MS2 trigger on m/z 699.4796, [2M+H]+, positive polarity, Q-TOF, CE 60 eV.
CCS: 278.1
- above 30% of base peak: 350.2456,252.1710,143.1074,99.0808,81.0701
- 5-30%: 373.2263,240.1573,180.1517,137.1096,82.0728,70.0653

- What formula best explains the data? C19H31N3O3
- Does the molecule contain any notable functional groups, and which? amide; pyrrolidine; pyrazole
- Top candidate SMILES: Cc1nn(C)c(C)c1C1CCCN1C(=O)C(C)OCC1CCCCO1
